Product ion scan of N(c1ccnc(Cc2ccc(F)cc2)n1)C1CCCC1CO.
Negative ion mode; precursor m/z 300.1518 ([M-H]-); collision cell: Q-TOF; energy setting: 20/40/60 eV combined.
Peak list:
92.025 2 = C4H2N3-
134.041 27
202.079 73 = C11H9FN3-
242.110 5 = C14H13FN3-
300.152 100 = C17H19FN3O-
Ion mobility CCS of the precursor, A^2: 175.1
